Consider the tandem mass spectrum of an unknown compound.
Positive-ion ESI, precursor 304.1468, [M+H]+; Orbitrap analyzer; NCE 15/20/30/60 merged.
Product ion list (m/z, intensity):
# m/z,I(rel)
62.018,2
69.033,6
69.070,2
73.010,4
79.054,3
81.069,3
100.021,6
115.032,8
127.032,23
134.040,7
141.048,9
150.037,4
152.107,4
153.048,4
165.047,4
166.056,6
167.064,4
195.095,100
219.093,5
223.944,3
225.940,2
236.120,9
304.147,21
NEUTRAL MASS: 303.1405
FRAGMENTS: 195.095 C10H15N2S+; 141.048 C6H9N2S+; 127.032 C5H7N2S+
FORMULA: C16H21N3OS
RDBE: 8
GROUPS: aniline nitrogen, pyridine, piperidine, thiazole
SMILES: Cc1cnc(N2CCC(COc3ncccc3C)CC2)s1
